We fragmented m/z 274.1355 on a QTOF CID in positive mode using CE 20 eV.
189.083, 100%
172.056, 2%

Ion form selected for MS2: [M+H]+
What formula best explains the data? C15H16FN3O
Annotation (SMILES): N#Cc1cc(F)ccc1N1CCCC1C(=O)NC1CC1
